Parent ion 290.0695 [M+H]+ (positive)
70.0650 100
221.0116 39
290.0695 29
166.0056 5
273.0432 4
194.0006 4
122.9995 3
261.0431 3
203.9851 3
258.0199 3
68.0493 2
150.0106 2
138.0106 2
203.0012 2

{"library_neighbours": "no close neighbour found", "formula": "C14H12ClN3O2", "groups": "secondary amine; benzene ring; pyrrolidine; furan; pyrimidine; aryl chloride", "smiles": "O=c1nc(C2CCCN2)[nH]c2c1oc1ccc(Cl)cc12", "instrument": "Orbitrap ID-X", "collision_energy": "stepped or merged NCE 20/30/60"}
